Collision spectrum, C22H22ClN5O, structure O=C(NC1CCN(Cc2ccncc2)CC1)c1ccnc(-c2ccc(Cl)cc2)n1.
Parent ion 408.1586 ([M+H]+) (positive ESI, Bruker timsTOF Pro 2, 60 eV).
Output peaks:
Mass:
80.0501 92.0502 106.0658 121.0769 175.1239 189.0226 216.0335
rel. int.:
29 77 14 17 36 100 14
label:
[C5H6N+] [C6H6N+] [C7H8N+] [C7H9N2+] - [C10H6ClN2+] [C11H7ClN3+]
Collision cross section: 207.3
